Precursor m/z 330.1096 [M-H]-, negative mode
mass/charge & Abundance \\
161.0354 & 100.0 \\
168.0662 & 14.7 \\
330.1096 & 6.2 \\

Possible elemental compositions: C16H17N3O5 (+0.2 ppm), C12H21F3NO4P (+2.6 ppm), C10H23Cl2N5O3 (-2.8 ppm), C10H18N7O4P (+3.3 ppm), C16H26ClNS2 (-8.0 ppm); 57 CHNOPSFCl formulas within 10 ppm
Predicted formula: C16H17N3O5
State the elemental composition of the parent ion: C16H16N3O5-
Which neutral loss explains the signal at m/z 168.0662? C8H6N2O2
SMILES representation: O=C(O)C1CCN(C(=O)CCn2c(=O)[nH]c(=O)c3ccccc32)C1
Instrument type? Bruker timsTOF Pro 2
Which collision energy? 20 eV
CCS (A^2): 182.6
